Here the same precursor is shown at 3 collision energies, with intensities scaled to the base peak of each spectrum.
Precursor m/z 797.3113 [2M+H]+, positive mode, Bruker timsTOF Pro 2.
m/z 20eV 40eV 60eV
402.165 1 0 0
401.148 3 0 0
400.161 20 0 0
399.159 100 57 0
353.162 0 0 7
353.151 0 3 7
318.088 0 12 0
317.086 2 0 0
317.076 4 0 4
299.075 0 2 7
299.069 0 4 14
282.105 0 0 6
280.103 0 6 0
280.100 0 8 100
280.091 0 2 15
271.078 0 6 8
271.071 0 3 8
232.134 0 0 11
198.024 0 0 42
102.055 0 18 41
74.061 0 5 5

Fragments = 299.069 C12H15N2O5S+, 280.100 C14H18NO3S+, 102.055 C4H8NO2+
Formula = C18H26N2O6S
Smiles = CC(O)C(NC(=O)c1cccc(S(=O)(=O)N(C)C2CCCCC2)c1)C(=O)O
